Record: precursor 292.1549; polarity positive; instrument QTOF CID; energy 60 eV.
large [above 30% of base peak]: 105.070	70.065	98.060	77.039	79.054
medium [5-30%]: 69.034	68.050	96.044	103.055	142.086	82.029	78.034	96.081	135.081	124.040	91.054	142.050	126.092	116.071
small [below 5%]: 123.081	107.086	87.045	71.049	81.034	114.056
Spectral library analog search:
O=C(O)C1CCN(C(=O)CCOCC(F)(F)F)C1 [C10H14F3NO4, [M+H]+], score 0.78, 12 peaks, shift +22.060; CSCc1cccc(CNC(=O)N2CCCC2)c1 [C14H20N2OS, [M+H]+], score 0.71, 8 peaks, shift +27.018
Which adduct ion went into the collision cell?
[M+H]+
What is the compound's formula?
C16H21NO4
Determine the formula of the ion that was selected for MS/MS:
C16H22NO4+
Elucidated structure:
Cc1cccc(OCCC(=O)N2CCC(C(=O)O)C2)c1C
